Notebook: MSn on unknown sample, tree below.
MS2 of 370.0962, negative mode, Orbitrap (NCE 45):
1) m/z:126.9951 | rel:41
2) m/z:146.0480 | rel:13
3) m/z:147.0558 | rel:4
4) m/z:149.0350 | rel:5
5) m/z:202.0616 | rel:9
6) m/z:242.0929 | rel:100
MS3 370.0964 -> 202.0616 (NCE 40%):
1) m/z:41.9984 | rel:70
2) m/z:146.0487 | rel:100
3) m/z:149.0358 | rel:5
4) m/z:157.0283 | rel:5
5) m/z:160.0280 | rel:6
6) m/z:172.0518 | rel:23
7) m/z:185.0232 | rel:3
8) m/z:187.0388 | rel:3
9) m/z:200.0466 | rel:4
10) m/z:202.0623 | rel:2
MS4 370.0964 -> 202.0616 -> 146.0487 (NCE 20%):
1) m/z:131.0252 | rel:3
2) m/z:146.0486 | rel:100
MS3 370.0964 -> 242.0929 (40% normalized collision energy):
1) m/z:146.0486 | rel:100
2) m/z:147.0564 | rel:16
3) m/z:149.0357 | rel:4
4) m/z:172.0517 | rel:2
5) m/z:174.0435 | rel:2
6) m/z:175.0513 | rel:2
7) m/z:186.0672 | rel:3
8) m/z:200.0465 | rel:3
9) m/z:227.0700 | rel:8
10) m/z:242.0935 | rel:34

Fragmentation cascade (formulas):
C19H17ClN3O3- -(C9H9ClO)-> C10H8N3O2- -(C2H2NO)-> C8H6N2O-
C19H17ClN3O3- -(C6H5ClO)-> C13H12N3O2-
Adduct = [M-H]-
Formula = C19H18ClN3O3
Smiles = Cn1c(=O)[nH]c2cc(C(=O)N3CCC(Oc4ccccc4Cl)C3)ccc21
Name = 5-[3-(2-chlorophenoxy)pyrrolidine-1-carbonyl]-1-methyl-2,3-dihydro-1H-1,3-benzodiazol-2-one
